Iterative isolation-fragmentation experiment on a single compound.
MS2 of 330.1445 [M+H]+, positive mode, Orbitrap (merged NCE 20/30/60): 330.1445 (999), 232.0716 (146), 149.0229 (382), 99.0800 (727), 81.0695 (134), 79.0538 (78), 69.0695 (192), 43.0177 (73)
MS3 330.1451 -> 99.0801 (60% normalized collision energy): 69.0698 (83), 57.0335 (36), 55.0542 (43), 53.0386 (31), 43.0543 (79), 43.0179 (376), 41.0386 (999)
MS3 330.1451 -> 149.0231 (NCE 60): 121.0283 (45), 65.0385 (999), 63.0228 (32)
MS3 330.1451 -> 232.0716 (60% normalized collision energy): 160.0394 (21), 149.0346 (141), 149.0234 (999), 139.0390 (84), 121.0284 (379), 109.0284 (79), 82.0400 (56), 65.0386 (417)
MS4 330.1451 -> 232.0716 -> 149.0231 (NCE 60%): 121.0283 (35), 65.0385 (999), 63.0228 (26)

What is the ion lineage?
C17H20N3O4+ -(C11H9N3O3)-> C6H11O+
C17H20N3O4+ -(C9H15N3O)-> C8H5O3+
C17H20N3O4+ -(C6H10O)-> C11H10N3O3+ -(C3H5N3)-> C8H5O3+
Question: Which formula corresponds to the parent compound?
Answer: C17H19N3O4
Question: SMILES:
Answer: O=C(Nc1cnn(CC2CCOCC2)c1)c1ccc2c(c1)OCO2
